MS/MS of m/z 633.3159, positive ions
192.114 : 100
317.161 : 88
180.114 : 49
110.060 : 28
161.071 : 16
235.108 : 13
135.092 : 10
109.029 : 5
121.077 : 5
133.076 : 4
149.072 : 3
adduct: [2M+H]+
formula: C16H20N4O3
precursor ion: C32H41N8O6+
smiles: CN1C(=O)CC(CNC(=O)c2occc2C)C1c1cnn(C)c1
name: 3-methyl-N-{[(2R,3S)-1-methyl-2-(1-methyl-1H-pyrazol-4-yl)-5-oxopyrrolidin-3-yl]methyl}furan-2-carboxamide
instrument: Bruker timsTOF Pro 2
collision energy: 20/40/60 eV combined
ccs: 255.8
